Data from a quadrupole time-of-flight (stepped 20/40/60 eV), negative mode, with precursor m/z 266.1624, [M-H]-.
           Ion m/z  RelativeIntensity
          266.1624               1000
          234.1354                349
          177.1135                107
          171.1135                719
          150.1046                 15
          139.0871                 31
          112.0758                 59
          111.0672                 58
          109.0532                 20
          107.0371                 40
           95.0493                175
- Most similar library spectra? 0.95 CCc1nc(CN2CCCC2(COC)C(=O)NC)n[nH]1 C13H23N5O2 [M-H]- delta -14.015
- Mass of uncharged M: 267.1695
- Which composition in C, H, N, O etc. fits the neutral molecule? C12H21N5O2
- Precursor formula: C12H20N5O2-
- Label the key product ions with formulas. 234.1354 C11H16N5O-, 171.1135 C8H15N2O2-, 95.0493 C6H7O-
- Annotation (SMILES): CNC(=O)C1(COC)CCCN1Cc1nc(C)n[nH]1
